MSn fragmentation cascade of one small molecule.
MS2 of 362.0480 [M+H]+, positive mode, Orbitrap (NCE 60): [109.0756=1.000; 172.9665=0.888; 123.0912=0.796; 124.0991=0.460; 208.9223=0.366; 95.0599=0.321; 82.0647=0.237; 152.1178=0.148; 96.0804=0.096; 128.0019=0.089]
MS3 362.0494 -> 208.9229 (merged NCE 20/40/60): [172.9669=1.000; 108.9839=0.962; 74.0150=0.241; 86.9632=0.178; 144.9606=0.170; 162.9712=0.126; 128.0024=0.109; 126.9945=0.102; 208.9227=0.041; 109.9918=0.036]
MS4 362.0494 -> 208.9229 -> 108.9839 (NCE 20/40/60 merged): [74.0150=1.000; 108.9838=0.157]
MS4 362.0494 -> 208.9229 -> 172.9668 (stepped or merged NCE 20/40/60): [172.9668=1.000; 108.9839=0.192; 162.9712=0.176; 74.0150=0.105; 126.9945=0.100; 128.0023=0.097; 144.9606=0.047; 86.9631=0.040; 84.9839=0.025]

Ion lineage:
C14H18Cl2N3O2S+ -(C8H15N3)-> C6H3Cl2O2S+ -(ClHO2S)-> C6H2Cl+
{"formula": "C14H17Cl2N3O2S", "smiles": "CCn1ncc(CN(C)S(=O)(=O)c2cc(Cl)ccc2Cl)c1C"}
